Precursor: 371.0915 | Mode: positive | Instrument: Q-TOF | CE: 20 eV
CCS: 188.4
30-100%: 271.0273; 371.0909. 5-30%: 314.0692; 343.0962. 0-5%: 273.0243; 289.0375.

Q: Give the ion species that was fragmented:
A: [M+H]+
Q: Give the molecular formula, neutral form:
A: C18H15ClN4O3
Q: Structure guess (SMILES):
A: O=C1CN(C(=O)c2cc(-c3ccco3)n(-c3cccc(Cl)c3)n2)CCN1
Q: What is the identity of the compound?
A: 4-[1-(3-chlorophenyl)-5-(furan-2-yl)-1H-pyrazole-3-carbonyl]piperazin-2-one
